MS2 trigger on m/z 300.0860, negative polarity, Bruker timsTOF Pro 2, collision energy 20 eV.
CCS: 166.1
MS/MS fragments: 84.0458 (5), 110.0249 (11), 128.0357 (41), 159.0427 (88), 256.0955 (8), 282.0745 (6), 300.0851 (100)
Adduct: [M-H]-
Neutral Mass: 301.0926
Precursor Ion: C14H13F3NO3-
Fragments: 282.0745 C14H11F3NO2-; 256.0955 C13H13F3NO-; 159.0427 C8H6F3-; 128.0357 C5H6NO3-; 110.0249 C5H4NO2-
Neutral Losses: H2O (water) to 282.0745; CO2 (carbon dioxide) to 256.0955
Formula: C14H14F3NO3
Rdbe: 7
Groups: carboxylic acid, amide, benzene ring, trifluoromethyl
Smiles: O=C(O)C1CC1C(=O)NCCc1ccc(C(F)(F)F)cc1
